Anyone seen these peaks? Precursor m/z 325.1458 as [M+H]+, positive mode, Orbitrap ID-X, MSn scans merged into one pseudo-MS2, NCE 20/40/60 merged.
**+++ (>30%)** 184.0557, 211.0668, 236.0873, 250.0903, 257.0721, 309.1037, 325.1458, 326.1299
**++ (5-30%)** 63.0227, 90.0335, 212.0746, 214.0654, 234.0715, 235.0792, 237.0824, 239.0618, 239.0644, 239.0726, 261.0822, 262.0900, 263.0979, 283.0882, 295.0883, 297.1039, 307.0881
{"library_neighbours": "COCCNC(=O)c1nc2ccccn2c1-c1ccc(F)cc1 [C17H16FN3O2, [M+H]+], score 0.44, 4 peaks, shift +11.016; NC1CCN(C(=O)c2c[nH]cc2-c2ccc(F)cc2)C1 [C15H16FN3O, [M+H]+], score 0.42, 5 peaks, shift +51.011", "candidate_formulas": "C10H18F6N4O (+0.1 ppm), C18H17FN4O (-0.4 ppm), C20H21ClN2 (-2.5 ppm), C13H26ClN2O3P (+4.8 ppm); 22 CHNOPSFCl formulas within 5 ppm", "formula": "C18H17FN4O", "groups": "amide, secondary amine, benzene ring, pyrrolidine, imidazole, aryl fluoride", "smiles": "NC(=O)c1cccc2[nH]c(-c3ccc(C4CCCN4)cc3F)nc12"}
